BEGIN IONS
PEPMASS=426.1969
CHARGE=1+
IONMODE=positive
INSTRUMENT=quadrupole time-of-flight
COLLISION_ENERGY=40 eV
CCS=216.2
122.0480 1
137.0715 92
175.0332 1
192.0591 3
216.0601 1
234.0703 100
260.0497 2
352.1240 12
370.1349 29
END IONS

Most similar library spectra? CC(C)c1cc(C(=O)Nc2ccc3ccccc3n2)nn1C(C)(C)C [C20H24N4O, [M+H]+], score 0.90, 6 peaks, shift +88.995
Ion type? [M+H]+
Which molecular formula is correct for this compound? C22H27N5O2S
For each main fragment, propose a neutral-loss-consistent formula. 370.1349 C18H20N5O2S+; 352.1240 C18H18N5OS+; 234.0703 C11H12N3OS+; 137.0715 C7H9N2O+
Compute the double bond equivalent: 12
Q: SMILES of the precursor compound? CC(=O)Nc1ccc(-c2csc(NC(=O)c3cc(C(C)C)n(C(C)(C)C)n3)n2)cc1
